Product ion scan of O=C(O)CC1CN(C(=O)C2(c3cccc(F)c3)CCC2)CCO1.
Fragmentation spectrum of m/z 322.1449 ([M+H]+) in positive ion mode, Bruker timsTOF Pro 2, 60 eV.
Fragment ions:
101.0396 = 19; 109.0457 = 100; 121.0457 = 32; 128.0626 = 6; 129.0703 = 6; 133.0455 = 8; 134.0535 = 15; 149.0770 = 13
CCS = 168.5
